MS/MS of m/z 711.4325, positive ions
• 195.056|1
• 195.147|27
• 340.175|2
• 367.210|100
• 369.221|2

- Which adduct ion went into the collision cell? [2M+Na]+
- Composition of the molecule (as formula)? C19H28N4O2
- Formula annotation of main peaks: 195.147 C9H20N2NaO+
- SMILES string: Cc1cccn2cc(CC(=O)N(CCN(C)C)CC3CCCO3)nc12
- MS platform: Bruker timsTOF Pro 2
- Which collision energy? stepped 20/40/60 eV
- Collision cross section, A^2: 270.1
